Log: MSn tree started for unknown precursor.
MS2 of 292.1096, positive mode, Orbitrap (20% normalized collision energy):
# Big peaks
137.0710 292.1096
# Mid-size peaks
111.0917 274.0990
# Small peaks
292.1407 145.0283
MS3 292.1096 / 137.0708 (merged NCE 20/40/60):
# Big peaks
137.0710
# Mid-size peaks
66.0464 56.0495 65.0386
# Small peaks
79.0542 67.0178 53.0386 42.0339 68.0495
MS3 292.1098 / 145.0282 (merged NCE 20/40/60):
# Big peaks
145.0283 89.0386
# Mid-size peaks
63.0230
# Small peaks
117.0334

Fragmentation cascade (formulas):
C14H15FN3O3+, minus C7H6FNO2 gives C7H9N2O+
Question: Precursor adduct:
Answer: [M+H]+
Question: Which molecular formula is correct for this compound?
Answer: C14H14FN3O3
Question: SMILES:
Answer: Cc1nn(C)c(C)c1C(=O)Nc1ccc(F)c(C(=O)O)c1
